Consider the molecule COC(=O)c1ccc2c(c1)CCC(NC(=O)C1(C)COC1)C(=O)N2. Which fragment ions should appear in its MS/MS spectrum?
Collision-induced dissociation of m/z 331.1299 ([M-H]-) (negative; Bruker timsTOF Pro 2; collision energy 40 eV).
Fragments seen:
m/z|интенсивность %|отнесение
84.046|8|C4H6NO-
105.058|50|C7H7N-
124.040|14|C6H6NO2-
149.048|98|
160.041|25|C9H6NO2-
164.072|100|C9H10NO2-
174.057|9|C10H8NO2-
176.071|67|C10H10NO2-
188.073|49|C11H10NO2-
257.131|13|C15H17N2O2-
258.113|8|C15H16NO3-
301.120|18|C16H17N2O4-
